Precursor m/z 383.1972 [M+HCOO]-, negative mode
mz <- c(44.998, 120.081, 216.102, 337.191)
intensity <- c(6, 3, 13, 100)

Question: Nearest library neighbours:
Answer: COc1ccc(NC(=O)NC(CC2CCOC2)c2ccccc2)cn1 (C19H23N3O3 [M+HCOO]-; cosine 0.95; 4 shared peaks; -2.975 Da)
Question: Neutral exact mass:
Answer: 338.1994
Question: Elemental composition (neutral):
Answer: C21H26N2O2
Question: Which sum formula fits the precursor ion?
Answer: C22H27N2O4-
Question: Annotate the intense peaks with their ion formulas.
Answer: 337.191 C21H25N2O2-; 216.102 C13H14NO2-; 120.081 C8H10N-
Question: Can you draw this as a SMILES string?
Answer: Cc1ccc(NC(=O)CCCC(=O)Nc2ccc(C)c(C)c2)cc1C
Question: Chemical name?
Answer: N,N'-bis(3,4-dimethylphenyl)pentanediamide
Question: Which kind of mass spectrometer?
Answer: Orbitrap ID-X
Question: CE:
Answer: NCE 20
